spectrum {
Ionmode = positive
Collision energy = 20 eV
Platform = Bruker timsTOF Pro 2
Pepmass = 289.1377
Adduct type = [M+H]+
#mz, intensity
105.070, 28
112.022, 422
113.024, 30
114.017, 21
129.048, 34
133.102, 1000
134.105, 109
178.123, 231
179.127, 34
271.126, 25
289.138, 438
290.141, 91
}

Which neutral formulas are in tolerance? C11H23F2O4P (+0.8 ppm), C16H20N2OS (+2.7 ppm), C15H25ClOS (-3.6 ppm), C14H22FO3P (+4.7 ppm), C12H20N2O6 (-5.9 ppm); 29 CHNOPSFCl formulas within 10 ppm
Deduce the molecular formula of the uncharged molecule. C16H20N2OS
Compound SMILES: Cc1ccc(C(C)(C)C(=O)NCCc2nccs2)cc1
